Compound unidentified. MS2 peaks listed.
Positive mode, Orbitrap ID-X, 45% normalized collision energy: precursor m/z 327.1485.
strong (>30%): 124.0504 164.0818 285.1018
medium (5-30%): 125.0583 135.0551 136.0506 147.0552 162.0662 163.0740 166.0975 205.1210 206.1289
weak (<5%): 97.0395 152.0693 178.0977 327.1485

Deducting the [M+H]+ adduct from the precursor gives 327.1485 - 1.0073 = 326.1412 Da.
19 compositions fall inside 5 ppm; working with C14H22N4O3S (-0.1 ppm; RDBE 6).
Assign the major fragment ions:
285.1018 C11H17N4O3S+, loss of propene (C3H6)
206.1289 C11H16N3O+, loss of C3H7NO2S
205.1210 C11H15N3O+, loss of C3H8NO2S
166.0975 C8H12N3O+, loss of C6H11NO2S
164.0818 C8H10N3O+, loss of C6H13NO2S
163.0740 C8H9N3O+, loss of C6H14NO2S
162.0662 C8H8N3O+, loss of C6H15NO2S
147.0552 C8H7N2O+, loss of C6H16N2O2S
124.0504 C5H6N3O+, loss of C9H17NO2S
Putative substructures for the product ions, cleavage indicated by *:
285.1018 *S(=O)(=O)NC1CCN(c2nccnc2OCCC)C1
206.1289 *C1CCN(c2nccnc2OCCC)C1
205.1210 *C1CCN(c2nccnc2OCCC)C1
163.0740 *Oc1nccnc1N1CCC(*)C1
Structure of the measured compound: N-[1-(3-PROPOXYPYRAZIN-2-YL)PYRROLIDIN-3-YL]CYCLOPROPANESULFONAMIDE, C14H22N4O3S, CCCOc1nccnc1N1CCC(NS(=O)(=O)C2CC2)C1.
Note: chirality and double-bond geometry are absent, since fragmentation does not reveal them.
